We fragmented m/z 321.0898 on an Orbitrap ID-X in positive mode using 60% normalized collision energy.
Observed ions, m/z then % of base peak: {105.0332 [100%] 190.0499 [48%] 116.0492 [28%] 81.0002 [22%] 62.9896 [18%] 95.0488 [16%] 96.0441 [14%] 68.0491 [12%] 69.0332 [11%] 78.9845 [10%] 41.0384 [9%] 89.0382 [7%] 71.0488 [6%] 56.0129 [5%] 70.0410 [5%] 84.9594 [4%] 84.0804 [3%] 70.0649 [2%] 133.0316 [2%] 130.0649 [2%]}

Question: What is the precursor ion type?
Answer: [M+H]+
Question: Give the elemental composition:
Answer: C15H16N2O4S
Question: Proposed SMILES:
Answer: CS(=O)(=O)C1CCN(C(=O)c2cc(-c3ccccc3)on2)C1
